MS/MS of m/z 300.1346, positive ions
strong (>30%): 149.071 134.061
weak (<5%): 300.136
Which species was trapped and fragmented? [M+H]+
Identify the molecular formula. C16H17N3O3
Which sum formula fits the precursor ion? C16H18N3O3+
Fragmentation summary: 149.071 C8H9N2O+, 134.061 C8H8NO+
Precursor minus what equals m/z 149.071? C8H9NO2
Please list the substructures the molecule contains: carboxylic acid, amide, benzene ring, pyrazole
Write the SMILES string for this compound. Cc1cc(C(=O)O)ccc1NC(=O)c1n[nH]c2c1CCCC2
Which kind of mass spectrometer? Bruker timsTOF Pro 2
Energy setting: 20 eV
Collision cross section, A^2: 174.2
